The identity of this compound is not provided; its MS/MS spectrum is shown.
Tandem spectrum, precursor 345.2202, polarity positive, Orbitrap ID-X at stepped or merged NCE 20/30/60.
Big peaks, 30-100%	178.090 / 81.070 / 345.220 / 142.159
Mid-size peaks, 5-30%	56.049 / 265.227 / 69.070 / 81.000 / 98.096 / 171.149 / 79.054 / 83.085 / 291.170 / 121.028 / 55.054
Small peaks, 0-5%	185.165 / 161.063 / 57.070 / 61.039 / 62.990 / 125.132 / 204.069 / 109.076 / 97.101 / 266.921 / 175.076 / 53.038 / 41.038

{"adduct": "[M+H]+", "formula": "C17H32N2O3S", "smiles": "CC1CCCCC1CCNC(=O)NC1CCCC(S(C)(=O)=O)C1"}
